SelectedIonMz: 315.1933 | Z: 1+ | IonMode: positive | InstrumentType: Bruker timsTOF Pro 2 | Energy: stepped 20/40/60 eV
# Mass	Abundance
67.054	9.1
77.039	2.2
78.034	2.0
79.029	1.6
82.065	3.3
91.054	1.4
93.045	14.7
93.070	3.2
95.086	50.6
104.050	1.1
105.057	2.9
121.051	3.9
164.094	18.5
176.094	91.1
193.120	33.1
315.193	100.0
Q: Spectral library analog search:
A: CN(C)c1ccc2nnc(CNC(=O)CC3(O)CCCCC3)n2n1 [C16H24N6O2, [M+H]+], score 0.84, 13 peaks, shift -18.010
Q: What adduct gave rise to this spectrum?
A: [M+H]+
Q: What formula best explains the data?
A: C16H22N6O
Q: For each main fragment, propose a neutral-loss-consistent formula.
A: 193.120 C8H13N6+, 176.094 C8H10N5+, 164.094 C7H10N5+, 95.086 C7H11+, 67.054 C5H7+
Q: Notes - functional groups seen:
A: amide
Q: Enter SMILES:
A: CN(C)c1ccc2nnc(CNC(=O)C3(C)CC=CCC3)n2n1
